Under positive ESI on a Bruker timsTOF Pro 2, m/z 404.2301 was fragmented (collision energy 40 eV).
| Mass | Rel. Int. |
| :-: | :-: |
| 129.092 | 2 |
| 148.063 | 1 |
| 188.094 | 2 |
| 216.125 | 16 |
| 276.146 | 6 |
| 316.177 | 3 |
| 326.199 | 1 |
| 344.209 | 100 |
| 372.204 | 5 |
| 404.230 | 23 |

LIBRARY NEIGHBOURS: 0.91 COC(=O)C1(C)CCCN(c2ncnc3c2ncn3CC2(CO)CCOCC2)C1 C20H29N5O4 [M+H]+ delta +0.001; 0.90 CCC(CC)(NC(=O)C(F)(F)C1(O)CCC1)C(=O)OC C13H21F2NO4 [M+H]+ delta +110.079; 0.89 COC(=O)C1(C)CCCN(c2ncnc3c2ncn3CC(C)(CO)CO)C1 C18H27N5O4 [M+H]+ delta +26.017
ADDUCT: [M+H]+
FORMULA: C20H29N5O4
SMILES: COC(=O)C1(C)CCCN(c2ncnc3c2ncn3CC(CO)C2CCOC2)C1
